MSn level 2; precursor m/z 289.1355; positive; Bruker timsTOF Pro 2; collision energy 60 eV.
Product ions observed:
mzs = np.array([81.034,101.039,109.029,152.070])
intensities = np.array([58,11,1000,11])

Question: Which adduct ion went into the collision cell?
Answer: [M+H]+
Question: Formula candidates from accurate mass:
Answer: C18H21ClO (+0.5 ppm), C16H17FN2O2 (+2.8 ppm), C13H21ClF4 (+5.0 ppm), C11H20N4O3S (+9.1 ppm); 26 CHNOPSFCl formulas within 10 ppm
Question: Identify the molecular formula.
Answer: C16H17FN2O2
Question: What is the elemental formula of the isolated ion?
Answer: C16H18FN2O2+
Question: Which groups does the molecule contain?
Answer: amide, secondary amine, benzene ring, piperazine, furan, aryl fluoride
Question: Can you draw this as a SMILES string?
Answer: Cc1ccoc1C(=O)N1CCNC(c2cccc(F)c2)C1
